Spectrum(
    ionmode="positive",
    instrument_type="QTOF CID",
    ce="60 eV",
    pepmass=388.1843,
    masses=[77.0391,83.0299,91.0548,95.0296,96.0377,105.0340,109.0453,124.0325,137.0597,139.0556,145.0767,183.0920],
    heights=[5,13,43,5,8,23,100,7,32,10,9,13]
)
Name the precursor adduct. [M+H]+
MONOISOTOPIC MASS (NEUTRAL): 387.1758
Precursor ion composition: C21H24F2N3O2+
Note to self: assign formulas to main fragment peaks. 183.0920 C12H11N2+; 139.0556 C8H8FO+; 137.0597 C8H9O2+; 109.0453 C7H6F+; 105.0340 C7H5O+
Write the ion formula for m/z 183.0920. C12H11N2+
To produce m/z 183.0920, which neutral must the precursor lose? C9H13F2NO2
What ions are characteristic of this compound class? 77.0391 = phenyl
Formula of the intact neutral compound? C21H23F2N3O2
Index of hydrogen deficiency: 11
Substructures: methoxy; tertiary amine; benzene ring; pyridine; piperidine
Identify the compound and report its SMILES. COc1cccc(CN2CCC(c3c[nH]c4ncccc34)CC2)c1OC(F)F
Annotated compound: 1-{[2-(difluoromethoxy)-3-methoxyphenyl]methyl}-4-{1H-pyrrolo[2,3-b]pyridin-3-yl}piperidine
